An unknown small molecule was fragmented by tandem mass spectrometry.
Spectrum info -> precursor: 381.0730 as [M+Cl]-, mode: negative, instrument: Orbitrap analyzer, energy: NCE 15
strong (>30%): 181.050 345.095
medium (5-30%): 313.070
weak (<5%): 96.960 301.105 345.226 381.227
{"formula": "C18H18O7", "name": "Monomethylsulochrin", "smiles": "COC(=O)c1cc(O)cc(OC)c1C(=O)c1c(O)cc(C)cc1OC"}
